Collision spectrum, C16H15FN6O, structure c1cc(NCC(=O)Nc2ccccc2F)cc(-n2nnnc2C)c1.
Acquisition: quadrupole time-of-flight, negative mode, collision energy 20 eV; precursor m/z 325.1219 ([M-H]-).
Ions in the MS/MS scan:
masses <- c(110.042, 118.030, 145.041, 145.065, 158.072, 277.109, 305.115, 325.122)
heights <- c(45, 45, 14, 37, 31, 25, 16, 100)
label <- c("C6H5FN-", "C7H4NO-", "C8H5N2O-", NA, NA, NA, "C16H13N6O-", "C16H14FN6O-")
